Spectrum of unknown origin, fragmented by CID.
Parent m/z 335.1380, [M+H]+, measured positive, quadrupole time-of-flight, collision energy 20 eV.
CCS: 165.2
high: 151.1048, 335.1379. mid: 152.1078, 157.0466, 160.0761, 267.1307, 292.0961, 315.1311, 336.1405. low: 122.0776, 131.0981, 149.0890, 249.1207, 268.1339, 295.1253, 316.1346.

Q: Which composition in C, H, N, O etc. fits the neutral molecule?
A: C15H18F4N2O2
Q: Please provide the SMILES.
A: O=C(Cc1cccc(OC(F)F)c1)N1CCN(CC(F)F)CC1
Q: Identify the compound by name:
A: 1-[4-(2,2-difluoroethyl)piperazin-1-yl]-2-[3-(difluoromethoxy)phenyl]ethan-1-one
